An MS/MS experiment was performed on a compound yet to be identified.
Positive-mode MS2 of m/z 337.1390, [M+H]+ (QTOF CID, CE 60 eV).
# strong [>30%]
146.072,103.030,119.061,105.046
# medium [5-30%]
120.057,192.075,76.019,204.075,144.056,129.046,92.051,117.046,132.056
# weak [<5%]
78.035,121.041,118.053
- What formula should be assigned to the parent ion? C15H16F3N6+
- Fragment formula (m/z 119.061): C7H7N2+
- Lost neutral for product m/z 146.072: C7H8F3N3
- From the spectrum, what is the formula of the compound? C15H15F3N6
- What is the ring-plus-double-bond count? 10
- What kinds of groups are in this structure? aniline nitrogen; nitrile; pyridine; trifluoromethyl
- Which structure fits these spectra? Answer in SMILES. CN(Cc1nnc2n1CCCC2C(F)(F)F)c1ccc(C#N)cn1
